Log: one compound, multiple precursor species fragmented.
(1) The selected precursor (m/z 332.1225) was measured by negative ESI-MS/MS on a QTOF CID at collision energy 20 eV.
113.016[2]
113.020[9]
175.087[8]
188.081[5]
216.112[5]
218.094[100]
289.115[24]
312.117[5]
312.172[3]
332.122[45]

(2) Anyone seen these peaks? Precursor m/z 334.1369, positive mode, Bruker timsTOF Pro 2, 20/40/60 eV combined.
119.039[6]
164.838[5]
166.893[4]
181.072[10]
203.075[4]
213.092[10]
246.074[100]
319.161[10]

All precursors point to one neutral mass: 333.1298 from 332.1225 as [M-H]-, 333.1296 from 334.1369 as [M+H]+.
{"formula": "C17H17F2N3O2", "fragments": "from the [M-H]- precursor, 312.117 C17H15FN3O2-; 289.115 C16H15F2N2O-; 218.094 C11H12N3O2-; 175.087 C10H11N2O-; 113.020 C6H3F2-", "smiles": "c1(CNc2cccc(C(=O)N(C)CC(N)=O)c2)cc(F)ccc1F"}
